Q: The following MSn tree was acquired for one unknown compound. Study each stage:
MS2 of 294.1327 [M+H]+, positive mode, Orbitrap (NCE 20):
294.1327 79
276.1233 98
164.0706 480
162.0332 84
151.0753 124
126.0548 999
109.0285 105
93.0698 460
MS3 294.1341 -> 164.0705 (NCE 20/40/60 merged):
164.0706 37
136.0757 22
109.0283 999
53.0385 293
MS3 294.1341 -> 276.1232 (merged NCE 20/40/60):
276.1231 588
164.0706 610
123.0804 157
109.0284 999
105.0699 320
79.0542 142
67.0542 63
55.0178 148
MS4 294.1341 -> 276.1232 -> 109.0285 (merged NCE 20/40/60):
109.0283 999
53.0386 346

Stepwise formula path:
C15H20NO5+ -(C6H10O3)-> C9H10NO2+
C15H20NO5+ -(H2O)-> C15H18NO4+ -(C9H13NO2)-> C6H5O2+
FORMULA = C15H19NO5
SMILES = Cc1coc(C(=O)NC2CCOC3(C2)CC(C(=O)O)C3)c1
